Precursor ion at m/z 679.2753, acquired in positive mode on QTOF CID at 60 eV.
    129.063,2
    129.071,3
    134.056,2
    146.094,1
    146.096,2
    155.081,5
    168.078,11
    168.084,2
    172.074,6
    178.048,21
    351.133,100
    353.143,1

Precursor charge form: [2M+Na]+. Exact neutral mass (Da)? 328.1423. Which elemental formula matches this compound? C18H20N2O4. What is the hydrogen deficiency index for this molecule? 10. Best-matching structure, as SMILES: CC(C)c1cc(C(=O)N2C(C(=O)O)CCC2c2ccccc2)no1.
